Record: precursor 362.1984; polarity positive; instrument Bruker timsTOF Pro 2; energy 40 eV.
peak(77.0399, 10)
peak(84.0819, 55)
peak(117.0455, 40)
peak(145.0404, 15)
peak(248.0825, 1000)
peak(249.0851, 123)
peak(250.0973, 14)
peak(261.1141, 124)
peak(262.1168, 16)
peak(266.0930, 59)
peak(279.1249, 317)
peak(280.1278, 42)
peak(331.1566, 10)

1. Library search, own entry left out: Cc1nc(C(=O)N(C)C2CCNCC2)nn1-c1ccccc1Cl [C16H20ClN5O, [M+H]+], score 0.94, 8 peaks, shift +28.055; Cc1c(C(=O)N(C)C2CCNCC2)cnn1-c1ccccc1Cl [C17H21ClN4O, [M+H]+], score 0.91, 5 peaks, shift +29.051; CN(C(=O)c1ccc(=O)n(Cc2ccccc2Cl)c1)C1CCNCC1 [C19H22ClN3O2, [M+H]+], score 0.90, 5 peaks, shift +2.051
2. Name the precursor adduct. [M+H]+
3. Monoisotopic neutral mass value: 361.1903
4. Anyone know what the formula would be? C21H23N5O
5. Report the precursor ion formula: C21H24N5O+
6. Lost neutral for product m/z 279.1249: C5H9N
7. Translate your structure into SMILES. CN(C(=O)c1nc(-c2ccccc2)n(-c2ccccc2)n1)C1CCNCC1
